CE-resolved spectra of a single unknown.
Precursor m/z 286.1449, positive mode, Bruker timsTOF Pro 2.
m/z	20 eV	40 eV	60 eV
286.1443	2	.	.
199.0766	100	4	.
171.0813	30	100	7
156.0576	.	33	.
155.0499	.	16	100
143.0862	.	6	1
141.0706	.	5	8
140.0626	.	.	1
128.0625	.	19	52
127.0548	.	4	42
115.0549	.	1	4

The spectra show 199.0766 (C13H11O2+) as the strongest signal at low energy, with 155.0499 (C11H7O+) taking its place at high energy.
{"adduct": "[M+H]+", "fragments": "199.0766 C13H11O2+, 171.0813 C12H11O+, 156.0576 C11H8O+, 155.0499 C11H7O+, 128.0625 C10H8+, 127.0548 C10H7+", "formula": "C17H19NO3", "name": "methyl 2-(naphthalen-2-yl)-2-[(oxolan-3-yl)amino]acetate", "smiles": "O(C)C(=O)C(NC1CCOC1)c1ccc2ccccc2c1"}
